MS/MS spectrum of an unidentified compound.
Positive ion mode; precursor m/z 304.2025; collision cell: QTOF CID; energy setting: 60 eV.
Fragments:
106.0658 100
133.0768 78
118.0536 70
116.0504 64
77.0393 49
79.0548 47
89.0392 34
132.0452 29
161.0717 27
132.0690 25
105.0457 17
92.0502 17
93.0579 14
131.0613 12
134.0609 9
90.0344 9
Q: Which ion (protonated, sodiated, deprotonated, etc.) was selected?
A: [M+H]+
Q: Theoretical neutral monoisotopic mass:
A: 303.1947
Q: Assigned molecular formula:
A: C17H25N3O2
Q: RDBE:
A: 7
Q: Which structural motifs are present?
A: alcohol; secondary amine; furan; pyrazole
Q: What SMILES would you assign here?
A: Cc1ccc(-c2n[nH]cc2CNCC(O)C2CCCCC2)o1
Q: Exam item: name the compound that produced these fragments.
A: 1-cyclohexyl-2-({[3-(5-methylfuran-2-yl)-1H-pyrazol-4-yl]methyl}amino)ethan-1-ol
